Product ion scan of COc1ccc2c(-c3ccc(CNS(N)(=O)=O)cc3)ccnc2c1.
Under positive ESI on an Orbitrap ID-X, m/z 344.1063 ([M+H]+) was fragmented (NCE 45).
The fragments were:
- Abundant (> 30 %): 265.1343, 263.1185
- Less abundant (5–30 %): 327.0805, 235.0999, 220.1001, 249.1155
- Low abundance (≤ 5 %): 344.1069, 248.0952
